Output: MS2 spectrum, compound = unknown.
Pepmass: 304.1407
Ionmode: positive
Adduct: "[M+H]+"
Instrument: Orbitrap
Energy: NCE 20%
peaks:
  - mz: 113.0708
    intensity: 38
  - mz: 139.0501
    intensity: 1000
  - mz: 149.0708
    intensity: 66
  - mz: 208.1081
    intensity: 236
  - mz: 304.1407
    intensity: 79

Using [M+H]+, the arithmetic 304.1407 - 1.0073 gives 303.1334 Da for M.
Considering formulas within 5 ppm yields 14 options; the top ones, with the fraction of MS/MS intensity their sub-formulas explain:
C14H17N5O3 +0.9 ppm, 100%
C11H18FN5O4 -2.8 ppm, 100%
C9H18ClN9O +3.8 ppm, 100%
Tied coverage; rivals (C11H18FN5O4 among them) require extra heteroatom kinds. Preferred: C14H17N5O3, +0.9 ppm, RDBE 9.
Working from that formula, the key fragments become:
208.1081 C10H14N3O2+, loss of C4H4N2O
149.0708 C8H9N2O+, loss of C6H9N3O2
139.0501 C6H7N2O2+, loss of C8H11N3O
113.0708 C5H9N2O+, loss of C9H9N3O2
Identified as COc1nn(C)cc1C(=O)N1CCC(Oc2cccnn2)C1 (molecular formula C14H17N5O3).
